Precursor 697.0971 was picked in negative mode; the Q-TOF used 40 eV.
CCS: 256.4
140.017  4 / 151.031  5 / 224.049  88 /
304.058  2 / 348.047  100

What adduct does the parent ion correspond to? [2M-H]-. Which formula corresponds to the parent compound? C17H16ClNO3S. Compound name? (3S,4R)-4-(4-chlorophenyl)-1-[2-(thiophen-3-yl)acetyl]pyrrolidine-3-carboxylic acid. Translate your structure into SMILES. C1(c2ccc(Cl)cc2)CN(C(=O)Cc2ccsc2)CC1C(=O)O.
